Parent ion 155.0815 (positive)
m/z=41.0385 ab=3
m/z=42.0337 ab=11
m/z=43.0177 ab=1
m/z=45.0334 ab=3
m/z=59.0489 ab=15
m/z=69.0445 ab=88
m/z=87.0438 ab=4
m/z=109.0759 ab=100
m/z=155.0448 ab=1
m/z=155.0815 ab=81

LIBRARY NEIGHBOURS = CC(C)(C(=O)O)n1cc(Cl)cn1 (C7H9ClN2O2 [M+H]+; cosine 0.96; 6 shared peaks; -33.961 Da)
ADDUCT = [M+H]+
NEUTRAL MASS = 154.0742
CANDIDATE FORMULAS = C7H10N2O2 (0.0 ppm)
FORMULA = C7H10N2O2
SMILES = CC(C)(C(=O)O)n1cccn1
INSTRUMENT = Orbitrap ID-X
COLLISION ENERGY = stepped or merged NCE 15/20/30/60
